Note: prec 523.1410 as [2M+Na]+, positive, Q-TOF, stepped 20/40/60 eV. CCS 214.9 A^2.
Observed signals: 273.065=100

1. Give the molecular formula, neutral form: C12H11FN2O3
2. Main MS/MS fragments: 273.065 C12H11FN2NaO3+
